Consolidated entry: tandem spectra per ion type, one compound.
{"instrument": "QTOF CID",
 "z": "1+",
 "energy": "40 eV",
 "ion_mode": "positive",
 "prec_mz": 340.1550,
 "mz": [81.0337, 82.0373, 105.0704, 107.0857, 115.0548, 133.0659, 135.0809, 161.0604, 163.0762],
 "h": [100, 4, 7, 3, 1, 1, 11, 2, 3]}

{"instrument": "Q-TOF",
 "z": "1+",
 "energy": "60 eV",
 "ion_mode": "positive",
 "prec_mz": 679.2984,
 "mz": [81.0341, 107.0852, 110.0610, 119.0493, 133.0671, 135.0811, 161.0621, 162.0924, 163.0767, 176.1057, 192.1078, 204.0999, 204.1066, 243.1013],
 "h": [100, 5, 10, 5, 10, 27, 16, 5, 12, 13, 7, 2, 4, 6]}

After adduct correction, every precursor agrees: 339.1477 from 340.1550 as [M+H]+; 339.1456 from 679.2984 as [2M+H]+.
FORMULA	C20H21NO4
FRAGMENTS	from the [M+H]+ precursor, 135.0809 C9H11O+, 105.0704 C8H9+, 81.0337 C5H5O+
SMILES	Cc1cccc(OCC(=O)N(Cc2ccco2)Cc2ccco2)c1C
